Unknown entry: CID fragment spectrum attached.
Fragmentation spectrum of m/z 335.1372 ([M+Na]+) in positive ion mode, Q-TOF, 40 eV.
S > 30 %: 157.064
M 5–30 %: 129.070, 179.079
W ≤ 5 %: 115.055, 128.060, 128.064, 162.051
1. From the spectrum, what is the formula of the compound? C18H20N2O3
2. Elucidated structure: O=C(CN1CCCCC1=O)NC(c1ccccc1)c1ccco1
